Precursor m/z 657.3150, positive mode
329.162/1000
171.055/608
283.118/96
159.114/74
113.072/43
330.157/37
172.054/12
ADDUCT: [2M+H]+
FORMULA: C17H20N4O3
SMILES: CCOC(=O)N1CCN(C(=O)c2cc(-c3ccccc3)[nH]n2)CC1
INSTRUMENT: Bruker timsTOF Pro 2
COLLISION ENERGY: stepped 20/40/60 eV
CCS: 269.7
